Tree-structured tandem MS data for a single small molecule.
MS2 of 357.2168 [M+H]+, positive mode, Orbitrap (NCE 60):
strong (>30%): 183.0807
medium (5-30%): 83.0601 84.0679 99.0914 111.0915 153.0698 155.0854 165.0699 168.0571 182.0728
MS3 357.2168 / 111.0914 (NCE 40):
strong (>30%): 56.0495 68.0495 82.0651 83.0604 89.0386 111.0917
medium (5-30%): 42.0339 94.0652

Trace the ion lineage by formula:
C21H29N2O3+, minus C15H18O3 gives C6H11N2+
FORMULA	C21H28N2O3
CLASS	Benzene and substituted derivatives / Diphenylethers
SMILES	C(COCCO)N1CCN(Cc2cccc(Oc3ccccc3)c2)CC1
